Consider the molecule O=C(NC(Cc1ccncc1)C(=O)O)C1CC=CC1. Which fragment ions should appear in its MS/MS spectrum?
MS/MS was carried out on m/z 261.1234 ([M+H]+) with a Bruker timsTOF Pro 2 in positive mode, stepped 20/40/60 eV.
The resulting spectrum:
strong (>30%): 104.049 150.055
medium (5-30%): 132.045
weak (<5%): 106.067
